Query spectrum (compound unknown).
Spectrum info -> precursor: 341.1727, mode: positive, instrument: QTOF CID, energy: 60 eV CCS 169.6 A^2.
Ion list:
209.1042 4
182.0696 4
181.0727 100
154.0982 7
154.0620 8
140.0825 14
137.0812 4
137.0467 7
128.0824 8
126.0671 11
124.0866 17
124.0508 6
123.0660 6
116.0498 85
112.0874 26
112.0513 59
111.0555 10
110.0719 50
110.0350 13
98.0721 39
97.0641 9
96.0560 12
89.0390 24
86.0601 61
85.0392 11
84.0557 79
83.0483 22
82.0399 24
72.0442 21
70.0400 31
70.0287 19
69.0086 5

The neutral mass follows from [M+H]+ as 341.1727 - 1.0073 = 340.1654 Da.
50 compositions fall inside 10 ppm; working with C17H20N6O2 (+1.9 ppm; RDBE 11).
The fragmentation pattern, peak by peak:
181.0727 C7H9N4O2+, loss of C10H12N2
116.0498 C8H6N+, loss of C9H15N5O2
112.0874 C5H10N3+, loss of C12H11N3O2
112.0513 C4H6N3O+, loss of C13H15N3O
110.0719 C5H8N3+, loss of C12H13N3O2
98.0721 C4H8N3+, loss of C13H13N3O2
86.0601 C4H8NO+, loss of C13H13N5O
84.0557 C3H6N3+, loss of C14H15N3O2
70.0400 C2H4N3+, loss of C15H17N3O2
The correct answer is N-[(3-cyanophenyl)methyl]-2-(4-ethyl-4H-1,2,4-triazol-3-yl)morpholine-4-carboxamide, C17H20N6O2, SMILES CCn1cnnc1C1CN(C(=O)NCc2cccc(C#N)c2)CCO1.
